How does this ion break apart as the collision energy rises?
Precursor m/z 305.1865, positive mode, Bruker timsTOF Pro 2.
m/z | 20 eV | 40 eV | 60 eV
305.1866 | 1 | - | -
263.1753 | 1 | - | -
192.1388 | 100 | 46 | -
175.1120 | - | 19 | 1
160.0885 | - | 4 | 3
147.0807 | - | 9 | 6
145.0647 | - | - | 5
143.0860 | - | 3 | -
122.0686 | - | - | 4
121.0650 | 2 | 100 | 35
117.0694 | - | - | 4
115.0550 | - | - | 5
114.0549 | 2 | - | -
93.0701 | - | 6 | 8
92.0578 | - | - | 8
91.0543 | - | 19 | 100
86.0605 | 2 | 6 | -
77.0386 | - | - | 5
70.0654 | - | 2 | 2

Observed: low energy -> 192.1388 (C12H18NO+) base peak; high energy -> 91.0543 (C7H7+) base peak.
Question: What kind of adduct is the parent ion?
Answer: [M+H]+
Question: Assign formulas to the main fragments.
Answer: 192.1388 C12H18NO+; 175.1120 C12H15O+; 121.0650 C8H9O+; 91.0543 C7H7+
Question: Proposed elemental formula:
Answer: C17H24N2O3
Question: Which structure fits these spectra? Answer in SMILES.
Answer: COc1ccccc1CC1CCCN1C(=O)C(C)NC(C)=O
